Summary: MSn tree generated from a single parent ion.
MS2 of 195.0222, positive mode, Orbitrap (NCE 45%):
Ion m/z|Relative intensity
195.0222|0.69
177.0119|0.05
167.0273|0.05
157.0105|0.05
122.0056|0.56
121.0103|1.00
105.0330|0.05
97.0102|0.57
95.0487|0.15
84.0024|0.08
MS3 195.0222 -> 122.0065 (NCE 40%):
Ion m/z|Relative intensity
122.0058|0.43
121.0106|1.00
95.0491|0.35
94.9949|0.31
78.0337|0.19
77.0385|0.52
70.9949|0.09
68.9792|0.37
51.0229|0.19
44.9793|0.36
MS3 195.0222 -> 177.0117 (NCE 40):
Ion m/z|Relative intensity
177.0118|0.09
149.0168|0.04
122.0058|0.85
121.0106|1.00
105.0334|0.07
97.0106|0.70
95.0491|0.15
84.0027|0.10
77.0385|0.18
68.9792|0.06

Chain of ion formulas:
C8H7N2O2S+ -(H2O)-> C8H5N2OS+
Question: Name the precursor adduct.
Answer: [M+H]+
Question: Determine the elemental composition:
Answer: C8H6N2O2S
Question: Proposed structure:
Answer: O=C(O)c1cc(-c2cccs2)[nH]n1
